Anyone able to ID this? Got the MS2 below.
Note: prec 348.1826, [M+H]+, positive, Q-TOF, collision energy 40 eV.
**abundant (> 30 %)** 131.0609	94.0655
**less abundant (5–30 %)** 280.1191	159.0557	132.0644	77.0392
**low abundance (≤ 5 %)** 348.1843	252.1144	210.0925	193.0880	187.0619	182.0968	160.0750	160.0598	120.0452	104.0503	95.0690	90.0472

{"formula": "C20H21N5O", "smiles": "c1cc(-n2cnnn2)ccc1CC(=O)N(c1ccccc1)C1CCCC1"}
